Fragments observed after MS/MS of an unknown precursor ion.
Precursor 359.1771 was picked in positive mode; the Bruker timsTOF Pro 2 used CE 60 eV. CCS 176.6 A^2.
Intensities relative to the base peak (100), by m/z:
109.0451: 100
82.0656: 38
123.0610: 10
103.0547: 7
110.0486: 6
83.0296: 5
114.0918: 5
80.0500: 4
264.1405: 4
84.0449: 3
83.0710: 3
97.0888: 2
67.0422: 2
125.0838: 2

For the [M+H]+ case the neutral comes to 359.1771 - 1.0073 = 358.1698 Da.
formula_candidates=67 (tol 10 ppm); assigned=C20H23FN2O3; error=+1.5 ppm; rdbe=10
Fragment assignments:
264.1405 C15H19FNO2+, loss of C5H5NO
123.0610 C8H8F+, loss of C12H16N2O3
114.0918 C6H12NO+, loss of C14H12FNO2
109.0451 C7H6F+, loss of C13H18N2O3; fluorobenzyl
103.0547 C8H7+, loss of C12H17FN2O3
82.0656 C5H8N+, loss of C15H16FNO3
80.0500 C5H6N+, loss of C15H18FNO3
Suggested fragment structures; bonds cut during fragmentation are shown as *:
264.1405 *CC1CC(OC)CN1C(=O)CCc1ccc(F)cc1
123.0610 *CCc1ccc(F)cc1
114.0918 *CC1CC(OC)CN1*
109.0451 *Cc1ccc(F)cc1
Compound: COC1CC(COc2cccnc2)N(C(=O)CCc2ccc(F)cc2)C1; Formula: C20H23FN2O3
